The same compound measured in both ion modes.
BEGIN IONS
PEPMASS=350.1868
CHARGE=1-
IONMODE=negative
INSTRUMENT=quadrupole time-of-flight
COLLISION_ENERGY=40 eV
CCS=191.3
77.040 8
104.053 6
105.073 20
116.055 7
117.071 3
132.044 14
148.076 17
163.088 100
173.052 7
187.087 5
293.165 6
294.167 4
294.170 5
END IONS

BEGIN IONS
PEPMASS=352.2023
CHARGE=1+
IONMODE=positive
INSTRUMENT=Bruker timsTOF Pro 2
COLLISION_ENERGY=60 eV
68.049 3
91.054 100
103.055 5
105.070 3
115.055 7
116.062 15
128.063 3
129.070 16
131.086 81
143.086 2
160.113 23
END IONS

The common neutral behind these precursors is 351.1941 from 350.1868 as [M-H]-; 351.1950 from 352.2023 as [M+H]+.
FORMULA	C21H25N3O2
FRAGMENTS	from the [M-H]- precursor, 163.088 C9H11N2O-, 148.076 C9H10NO-, 132.044 C8H6NO-, 105.073 C8H9-, 77.040 C6H5-
SMILES	CNC(=O)C(NC(=O)CN1CCC(c2ccccc2)C1)c1ccccc1
